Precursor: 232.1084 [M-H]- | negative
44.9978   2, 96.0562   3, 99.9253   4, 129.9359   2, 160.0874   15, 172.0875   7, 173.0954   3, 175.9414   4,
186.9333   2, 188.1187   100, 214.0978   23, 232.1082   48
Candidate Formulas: C7H16ClN7 (+0.5 ppm), C7H15F4N3O (+2.4 ppm), C12H15N3O2 (-3.2 ppm)
Formula: C12H15N3O2
Fragments: 214.0978 C12H12N3O-; 188.1187 C11H14N3-; 160.0874 C9H10N3-
Smiles: Cc1cc2nc(C)c(CCC(=O)O)c(C)n2n1
Instrument: Orbitrap ID-X
Collision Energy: stepped or merged NCE 20/30/60
